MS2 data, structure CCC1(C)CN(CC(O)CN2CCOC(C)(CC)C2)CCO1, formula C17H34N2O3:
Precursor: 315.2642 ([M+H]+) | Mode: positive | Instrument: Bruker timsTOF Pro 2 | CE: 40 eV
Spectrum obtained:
(70.0646 4) [C4H8N+] (74.0595 5) [C3H8NO+] (86.0596 4) [C4H8NO+] (88.0753 11) [C4H10NO+] (112.1122 7) [C7H14N+] (142.1230 100) [C8H16NO+] (144.1387 15) [C8H18NO+] (186.1491 68) [C10H20NO2+]
CCS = 180.8
